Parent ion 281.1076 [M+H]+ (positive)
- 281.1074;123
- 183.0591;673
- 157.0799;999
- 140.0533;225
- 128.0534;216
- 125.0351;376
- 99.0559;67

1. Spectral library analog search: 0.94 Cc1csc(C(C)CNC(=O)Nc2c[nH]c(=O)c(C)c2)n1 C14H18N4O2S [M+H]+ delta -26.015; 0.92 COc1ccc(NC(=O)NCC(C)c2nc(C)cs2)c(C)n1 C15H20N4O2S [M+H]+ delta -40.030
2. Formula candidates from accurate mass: C12H16N4O2S (+3.3 ppm), C11H18ClF5 (-5.0 ppm), C19H17Cl (-5.6 ppm), C14H14F2N2O2 (-7.2 ppm), C14H17ClN2O2 (+8.8 ppm); 31 CHNOPSFCl formulas within 10 ppm
3. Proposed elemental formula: C12H16N4O2S
4. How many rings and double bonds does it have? 7
5. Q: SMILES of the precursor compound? s1c(C)cnc1C(C)CNC(=O)Nc1cc(C)on1
6. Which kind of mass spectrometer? Bruker timsTOF Pro 2
7. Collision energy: 20 eV
8. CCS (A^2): 163.8
